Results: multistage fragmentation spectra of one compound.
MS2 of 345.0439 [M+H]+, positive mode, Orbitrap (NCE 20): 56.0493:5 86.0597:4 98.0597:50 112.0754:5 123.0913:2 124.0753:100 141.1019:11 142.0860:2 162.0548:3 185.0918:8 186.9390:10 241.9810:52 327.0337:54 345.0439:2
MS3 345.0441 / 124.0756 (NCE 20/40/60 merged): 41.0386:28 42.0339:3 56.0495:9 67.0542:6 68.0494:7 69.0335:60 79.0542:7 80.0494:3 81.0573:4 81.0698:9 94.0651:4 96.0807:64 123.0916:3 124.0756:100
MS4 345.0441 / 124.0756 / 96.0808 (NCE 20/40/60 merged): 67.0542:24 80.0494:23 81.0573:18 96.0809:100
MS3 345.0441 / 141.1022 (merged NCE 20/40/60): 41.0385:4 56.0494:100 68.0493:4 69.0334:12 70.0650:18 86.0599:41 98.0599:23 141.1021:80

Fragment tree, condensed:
C13H18BrN2O4+, minus C6H8BrNO3 gives C7H10NO+, minus CO gives C6H10N+
C13H18BrN2O4+, minus C6H5BrO3 gives C7H13N2O+
1. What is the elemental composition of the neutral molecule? C13H17BrN2O4
2. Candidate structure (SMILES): Cc1cc(C(=O)NCC(O)CN2CCCC2=O)oc1Br
